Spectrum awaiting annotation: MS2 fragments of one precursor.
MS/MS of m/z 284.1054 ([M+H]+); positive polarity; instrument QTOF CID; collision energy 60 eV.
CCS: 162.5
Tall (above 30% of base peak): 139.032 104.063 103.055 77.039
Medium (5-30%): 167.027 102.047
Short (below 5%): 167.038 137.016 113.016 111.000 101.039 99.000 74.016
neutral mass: 283.0975
precursor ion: C14H19ClNO3+
fragments: 167.027 C9H8ClO+; 139.032 C8H8Cl+; 104.063 C8H8+; 103.055 C8H7+; 102.047 C8H6+; 77.039 C6H5+
diagnostic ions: 77.039 = phenyl
formula: C14H18ClNO3
rdbe: 6
groups: carboxylic acid, amide, benzene ring, aryl chloride
smiles: Cc1cc(Cl)c(C(=O)NC(C)C(C)C(=O)O)cc1C
